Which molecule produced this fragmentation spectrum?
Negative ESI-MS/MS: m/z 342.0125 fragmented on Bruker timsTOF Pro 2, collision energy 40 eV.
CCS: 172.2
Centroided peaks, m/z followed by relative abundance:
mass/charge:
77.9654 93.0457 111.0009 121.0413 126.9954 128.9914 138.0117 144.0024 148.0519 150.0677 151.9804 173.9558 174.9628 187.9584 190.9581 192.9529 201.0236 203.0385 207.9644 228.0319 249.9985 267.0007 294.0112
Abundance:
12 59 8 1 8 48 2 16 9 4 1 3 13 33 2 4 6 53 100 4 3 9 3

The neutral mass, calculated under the [M-H]- assumption, is 342.0125 + 1.0073 = 343.0198 Da.
Formula: C13H11ClFN3O3S, +1.2 ppm, RDBE 9 (one of 112 candidates at 10 ppm).
Working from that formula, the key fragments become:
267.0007 C8H9ClFN2O3S-, loss of C5HN
207.9644 C6H4ClFNO2S-, loss of C7H6N2O
187.9584 C6H3ClNO2S-, loss of C7H7FN2O
174.9628 C6H4ClO2S-, loss of C7H6FN3O
148.0519 C7H6N3O-, loss of C6H4ClFO2S
128.9914 C6H3ClF-, loss of C7H7N3O3S
111.0009 C6H4Cl-, loss of C7H6FN3O3S
93.0457 C5H5N2-, loss of C8H5ClFNO3S
77.9654 NO2S-, loss of C13H10ClFN2O
Candidate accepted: O=C(CNS(=O)(=O)c1cc(Cl)ccc1F)Nc1cccnc1, C13H11ClFN3O3S.
